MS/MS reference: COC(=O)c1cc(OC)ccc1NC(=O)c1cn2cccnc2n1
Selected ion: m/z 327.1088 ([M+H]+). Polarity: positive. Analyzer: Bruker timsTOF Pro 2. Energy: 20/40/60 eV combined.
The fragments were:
strong (>30%): 146.0353 [C7H4N3O+] 295.0837 [C15H11N4O3+]
medium (5-30%): 118.0407 [C6H4N3+] 119.0471 [C8H7O+] 120.0454 [C7H6NO+] 238.0611 [C13H8N3O2+] 252.0650 280.0606 327.1096 [C16H15N4O4+]
weak (<5%): 91.0301 144.0576 176.0358 [C9H6NO3+] 196.0723 224.0716 251.0568 [C13H7N4O2+]
